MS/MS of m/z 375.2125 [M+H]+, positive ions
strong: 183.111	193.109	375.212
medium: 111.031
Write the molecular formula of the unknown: C16H25F3N6O. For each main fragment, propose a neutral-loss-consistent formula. 193.109 C9H13N4O+, 183.111 C7H14F3N2+, 111.031 C3H3N4O+. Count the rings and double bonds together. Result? 6. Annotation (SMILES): CC1CN(C(=O)Nc2ncn(C3CCCCC3)n2)CCN1CC(F)(F)F. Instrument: Bruker timsTOF Pro 2. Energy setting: 20 eV. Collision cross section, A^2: 194.7.
